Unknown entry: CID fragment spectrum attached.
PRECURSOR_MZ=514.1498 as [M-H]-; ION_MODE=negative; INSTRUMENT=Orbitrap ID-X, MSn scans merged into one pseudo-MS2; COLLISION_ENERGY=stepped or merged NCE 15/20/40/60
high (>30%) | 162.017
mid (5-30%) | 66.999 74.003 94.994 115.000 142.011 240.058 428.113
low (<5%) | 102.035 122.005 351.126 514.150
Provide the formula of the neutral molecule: C27H25ClF3N3O2
Molecular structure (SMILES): CC(NC(=O)C(C)(C)Oc1ccc(C(F)(F)F)cn1)C(Cc1ccc(Cl)cc1)c1cccc(C#N)c1
